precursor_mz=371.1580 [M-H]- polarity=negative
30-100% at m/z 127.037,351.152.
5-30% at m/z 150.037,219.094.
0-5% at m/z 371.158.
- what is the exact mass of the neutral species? 372.1649
- Top-ranked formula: C21H22F2N2O2
- Can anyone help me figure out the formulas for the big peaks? 351.152 C21H20FN2O2-; 219.094 C12H12FN2O-; 127.037 C7H5F2-
- Which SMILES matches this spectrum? O=C(Cc1cccc(F)c1F)NC1CCN(C(=O)CCc2ccccc2)C1
- Which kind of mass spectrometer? Bruker timsTOF Pro 2
- CE: 20 eV
- CCS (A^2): 193.2
